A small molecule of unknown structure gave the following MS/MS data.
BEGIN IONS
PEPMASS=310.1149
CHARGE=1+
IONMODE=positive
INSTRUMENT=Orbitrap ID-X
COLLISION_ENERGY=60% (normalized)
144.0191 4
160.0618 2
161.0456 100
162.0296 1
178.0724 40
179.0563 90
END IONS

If [M+H]+ is correct, the neutral compound is 310.1149 - 1.0073 = 309.1076 Da.
Entry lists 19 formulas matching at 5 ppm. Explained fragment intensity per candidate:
C12H15N5O5 +1.0 ppm, 100%
C13H19N5S2 -1.8 ppm, 60%
C12H23NO4S2 +2.5 ppm, 97%
C13H11N9O -3.3 ppm, 62%
C8H19F3N3O4P +3.5 ppm, 98%
The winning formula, C12H15N5O5, shows a +1.0 ppm deviation and RDBE 8.
What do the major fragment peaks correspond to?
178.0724 C7H8N5O+, loss of an anhydropentose (C5H8O4)
161.0456 C7H5N4O+, loss of C5H11NO4
144.0191 C7H2N3O+, loss of C5H14N2O4
Matched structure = sangivamycin, C12H15N5O5, NC(=O)c1cn(C2OC(CO)C(O)C2O)c2ncnc(N)c12
Q: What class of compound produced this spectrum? Nucleosides, nucleotides, and analogues > Pyrrolopyrimidine nucleosides and nucleotides
Which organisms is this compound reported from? Streptomyces sparsogenes
